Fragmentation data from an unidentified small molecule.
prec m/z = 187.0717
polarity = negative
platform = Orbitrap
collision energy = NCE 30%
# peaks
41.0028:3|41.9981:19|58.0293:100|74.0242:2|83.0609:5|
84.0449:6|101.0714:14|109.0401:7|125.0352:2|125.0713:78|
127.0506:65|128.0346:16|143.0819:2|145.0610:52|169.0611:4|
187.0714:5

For [M-H]- the neutral molecule weighs 187.0717 + 1.0073 = 188.0790.
Even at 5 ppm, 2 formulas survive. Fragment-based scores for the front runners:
C8H13FN2S +3.3 ppm, 1%
C7H12N2O4 -3.9 ppm, 100%
Unlike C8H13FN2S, C7H12N2O4 can explain m/z 58.0293, namely as C2H4NO-.
Record: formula C7H12N2O4; mass accuracy -3.9 ppm; RDBE 3; chosen by fragment support.
Consistent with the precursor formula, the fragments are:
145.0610 C5H9N2O3-, loss of ketene (C2H2O)
128.0346 C5H6NO3-, loss of C2H5NO
127.0506 C5H7N2O2-, loss of C2H4O2
125.0713 C6H9N2O-, loss of CH2O3
101.0714 C4H9N2O-, loss of C3H2O3
58.0293 C2H4NO-, loss of pyroglutamic acid (C5H7NO3)
41.9981 CNO-, loss of C6H11NO3; cyanate
Possible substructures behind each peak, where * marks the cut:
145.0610 *NC(CCC(N)=O)C(=O)O
101.0714 *NC(*)CCC(N)=O
The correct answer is N-Acetyl-L-glutamine, C7H12N2O4, SMILES CC(=O)NC(CCC(N)=O)C(=O)O.
Compound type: Amino acids, peptides, and analogues
